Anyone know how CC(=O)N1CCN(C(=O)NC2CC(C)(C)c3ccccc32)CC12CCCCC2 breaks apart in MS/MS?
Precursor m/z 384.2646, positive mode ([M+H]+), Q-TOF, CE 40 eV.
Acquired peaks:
big peaks [over 30%]:
86.0607 145.1020
mid-size peaks [5 to 30%]:
87.0562 95.0860 99.0561 117.0707 129.0671 180.1400 181.1350 197.1660
small peaks [up to 5%]:
112.1128 164.1077
